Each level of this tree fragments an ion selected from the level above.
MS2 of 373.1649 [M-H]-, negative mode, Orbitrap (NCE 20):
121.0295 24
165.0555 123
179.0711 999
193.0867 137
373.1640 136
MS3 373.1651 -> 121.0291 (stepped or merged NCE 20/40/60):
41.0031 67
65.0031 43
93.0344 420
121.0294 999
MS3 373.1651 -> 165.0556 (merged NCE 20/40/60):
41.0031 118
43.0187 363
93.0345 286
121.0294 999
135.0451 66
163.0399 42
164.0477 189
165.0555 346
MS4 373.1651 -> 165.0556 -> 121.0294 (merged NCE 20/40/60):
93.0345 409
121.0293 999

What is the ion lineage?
C21H25O6- -(C14H20O4)-> C7H5O2-
C21H25O6- -(C12H16O3)-> C9H9O3- -(C2H4O)-> C7H5O2-
Molecular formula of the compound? C21H26O6. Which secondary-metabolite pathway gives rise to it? Shikimates and Phenylpropanoids; Diarylheptanoids; Linear diarylheptanoids. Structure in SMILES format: COc1cc(CCC(=O)CC(O)CCc2ccc(O)c(OC)c2)ccc1O. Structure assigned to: (5S)-5-hydroxy-1,7-bis(4-hydroxy-3-methoxyphenyl)heptan-3-one.
